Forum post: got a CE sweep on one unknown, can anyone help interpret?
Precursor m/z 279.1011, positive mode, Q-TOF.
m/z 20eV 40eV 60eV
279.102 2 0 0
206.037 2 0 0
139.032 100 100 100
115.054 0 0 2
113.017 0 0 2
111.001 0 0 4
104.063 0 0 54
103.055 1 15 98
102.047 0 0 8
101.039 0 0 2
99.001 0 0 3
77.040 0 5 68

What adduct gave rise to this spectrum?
[M+H]+
MS2 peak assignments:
139.032 C8H8Cl+, 104.063 C8H8+, 103.055 C8H7+, 77.040 C6H5+
Which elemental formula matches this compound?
C13H15ClN4O
Structure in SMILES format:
Cc1cc(Cl)ccc1Cn1cc(C(=O)N(C)C)nn1
